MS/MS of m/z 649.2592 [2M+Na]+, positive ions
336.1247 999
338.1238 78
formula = C15H23NO4S
instrument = Bruker timsTOF Pro 2
collision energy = 20/40/60 eV combined
ccs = 257.0
